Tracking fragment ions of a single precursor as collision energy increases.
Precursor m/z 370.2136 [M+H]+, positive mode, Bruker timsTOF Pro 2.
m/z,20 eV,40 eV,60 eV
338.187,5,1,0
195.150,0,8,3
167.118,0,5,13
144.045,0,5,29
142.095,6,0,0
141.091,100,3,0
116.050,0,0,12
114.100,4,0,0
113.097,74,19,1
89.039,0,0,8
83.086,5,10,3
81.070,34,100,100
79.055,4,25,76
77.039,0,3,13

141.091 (C8H13O2+) is most intense at low collision energy but is overtaken by 81.070 (C6H9+) at high collision energy.
1. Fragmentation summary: 167.118 C9H15N2O+, 144.045 C9H6NO+, 141.091 C8H13O2+, 116.050 C8H6N+, 113.097 C7H13O+, 83.086 C6H11+, 81.070 C6H9+, 79.055 C6H7+
2. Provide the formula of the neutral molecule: C21H27N3O3
3. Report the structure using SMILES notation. COCCC1(C(=O)N2CCN(C(=O)c3cc4ccccc4[nH]3)CC2)CCC1
